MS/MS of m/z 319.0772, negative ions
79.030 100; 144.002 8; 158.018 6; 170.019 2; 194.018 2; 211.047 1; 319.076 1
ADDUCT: [M-H]-
FORMULA: C15H14ClFN4O
SMILES: O=C(NC1CCN(c2ccc(F)c(Cl)c2)C1)c1ccnnc1
INSTRUMENT: Bruker timsTOF Pro 2
COLLISION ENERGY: 40 eV
CCS: 176.3
